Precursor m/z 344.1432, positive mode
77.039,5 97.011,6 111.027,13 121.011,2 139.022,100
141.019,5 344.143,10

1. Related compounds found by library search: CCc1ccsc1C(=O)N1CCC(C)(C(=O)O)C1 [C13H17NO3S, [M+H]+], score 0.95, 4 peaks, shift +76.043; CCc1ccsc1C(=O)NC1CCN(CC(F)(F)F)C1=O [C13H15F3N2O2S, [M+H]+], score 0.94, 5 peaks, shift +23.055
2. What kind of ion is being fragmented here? [M+H]+
3. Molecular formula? C18H21N3O2S
4. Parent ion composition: C18H22N3O2S+
5. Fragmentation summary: 139.022 C7H7OS+; 111.027 C6H7S+; 97.011 C5H5S+
6. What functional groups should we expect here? amide, pyridine, piperidine, thiophene
7. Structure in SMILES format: CCc1ccsc1C(=O)N1CCC(NC(=O)c2cccnc2)CC1
8. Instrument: Bruker timsTOF Pro 2
9. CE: 20/40/60 eV combined
10. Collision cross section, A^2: 182.4
